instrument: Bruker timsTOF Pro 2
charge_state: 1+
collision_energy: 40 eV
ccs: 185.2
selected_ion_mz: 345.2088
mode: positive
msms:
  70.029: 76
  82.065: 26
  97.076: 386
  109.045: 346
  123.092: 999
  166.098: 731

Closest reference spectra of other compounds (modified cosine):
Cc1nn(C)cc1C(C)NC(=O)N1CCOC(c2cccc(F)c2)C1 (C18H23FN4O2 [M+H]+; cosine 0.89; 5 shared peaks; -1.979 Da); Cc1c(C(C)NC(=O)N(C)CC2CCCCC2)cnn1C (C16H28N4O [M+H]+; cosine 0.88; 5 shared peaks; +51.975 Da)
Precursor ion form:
[M+H]+
Proposed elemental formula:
C19H25FN4O
Rings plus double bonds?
9
Top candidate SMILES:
Cc1nn(C)cc1C(C)NC(=O)N(Cc1ccc(F)cc1)CC1CC1
What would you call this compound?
1-(cyclopropylmethyl)-3-[1-(1,3-dimethyl-1H-pyrazol-4-yl)ethyl]-1-[(4-fluorophenyl)methyl]urea
